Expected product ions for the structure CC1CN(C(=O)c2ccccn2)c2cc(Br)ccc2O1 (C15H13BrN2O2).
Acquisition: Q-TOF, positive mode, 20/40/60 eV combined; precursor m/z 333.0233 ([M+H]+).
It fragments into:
78.0342 (I=1.000) (C5H4N+), 333.0239 (I=0.770) (C15H14BrN2O2+), 106.0291 (I=0.387) (C6H4NO+), 254.1056 (I=0.348) (C15H14N2O2+), 253.0981 (I=0.208) (C15H13N2O2+)
211.0877 (I=0.063) (C13H11N2O+), 197.9557 (I=0.031) (C7H5BrNO+), 96.0450 (I=0.024)
